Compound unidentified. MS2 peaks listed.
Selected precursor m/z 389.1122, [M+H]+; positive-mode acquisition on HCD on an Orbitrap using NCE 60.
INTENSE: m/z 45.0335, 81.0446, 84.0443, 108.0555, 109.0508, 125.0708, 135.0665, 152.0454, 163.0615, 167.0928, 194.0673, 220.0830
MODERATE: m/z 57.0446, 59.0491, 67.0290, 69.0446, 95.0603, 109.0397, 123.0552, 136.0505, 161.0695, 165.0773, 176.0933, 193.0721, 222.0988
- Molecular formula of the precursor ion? C17H18ClN6O3+
- MS2 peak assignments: 59.0491 C3H7O+; 45.0335 C2H5O+
- what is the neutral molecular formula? C17H17ClN6O3
- Calculate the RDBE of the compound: 12
- 2D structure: COCCn1c2c(=O)n(C)c(=O)n(C)c2n2c(-c3ccc(Cl)cc3)nnc12
